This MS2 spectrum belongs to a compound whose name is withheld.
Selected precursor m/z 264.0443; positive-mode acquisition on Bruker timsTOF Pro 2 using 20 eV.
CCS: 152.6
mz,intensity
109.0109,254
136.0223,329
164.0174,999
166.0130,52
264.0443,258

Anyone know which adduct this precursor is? [M+H]+. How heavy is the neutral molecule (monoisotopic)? 263.0365. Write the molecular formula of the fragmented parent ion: C11H10N3O3S+. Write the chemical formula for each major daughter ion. 164.0174 C8H6NOS+, 136.0223 C7H6NS+. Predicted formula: C11H9N3O3S. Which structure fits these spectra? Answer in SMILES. Cc1noc(=O)n1Cc1coc(-c2cccs2)n1.
